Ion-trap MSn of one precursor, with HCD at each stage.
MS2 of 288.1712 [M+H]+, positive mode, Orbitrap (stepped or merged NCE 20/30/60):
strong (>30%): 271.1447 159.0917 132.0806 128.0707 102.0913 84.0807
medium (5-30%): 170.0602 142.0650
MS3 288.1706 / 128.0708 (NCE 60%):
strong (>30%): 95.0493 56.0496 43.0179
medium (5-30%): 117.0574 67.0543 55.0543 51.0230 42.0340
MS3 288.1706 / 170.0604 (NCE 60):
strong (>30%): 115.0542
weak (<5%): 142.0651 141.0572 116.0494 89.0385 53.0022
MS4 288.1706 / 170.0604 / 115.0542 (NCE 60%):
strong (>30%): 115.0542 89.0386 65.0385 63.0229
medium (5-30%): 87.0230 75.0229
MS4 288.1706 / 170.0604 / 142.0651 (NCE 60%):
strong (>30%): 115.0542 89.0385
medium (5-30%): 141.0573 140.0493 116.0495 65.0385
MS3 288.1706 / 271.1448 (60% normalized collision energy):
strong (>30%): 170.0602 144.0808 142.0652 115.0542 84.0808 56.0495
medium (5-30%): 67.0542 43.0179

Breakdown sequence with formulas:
C16H22N3O2+, minus C10H12N2 gives C6H10NO2+
C16H22N3O2+, minus C5H14N2O gives C11H8NO+, minus C2HNO gives C9H7+
C16H22N3O2+, minus C5H14N2O gives C11H8NO+, minus CO gives C10H8N+
C16H22N3O2+, minus H3N gives C16H19N2O2+
Formula: C16H21N3O2
Smiles: NC(Cc1c[nH]c2ccccc12)C(=O)N1CCCC(O)C1
